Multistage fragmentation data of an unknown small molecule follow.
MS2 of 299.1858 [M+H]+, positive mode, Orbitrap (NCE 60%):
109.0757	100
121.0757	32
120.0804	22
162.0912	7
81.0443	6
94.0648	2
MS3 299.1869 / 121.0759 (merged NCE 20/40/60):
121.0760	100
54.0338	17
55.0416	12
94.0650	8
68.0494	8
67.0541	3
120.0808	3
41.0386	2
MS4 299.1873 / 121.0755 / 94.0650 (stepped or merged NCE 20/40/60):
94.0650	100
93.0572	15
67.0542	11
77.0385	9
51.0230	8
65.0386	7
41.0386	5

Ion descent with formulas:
C17H23N4O+, minus C10H14N2O gives C7H9N2+, minus CHN gives C6H8N+
Formula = C17H22N4O
Smiles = c1(C(C)NCc2cnc3n2CCC3)cccc(NC(C)=O)c1
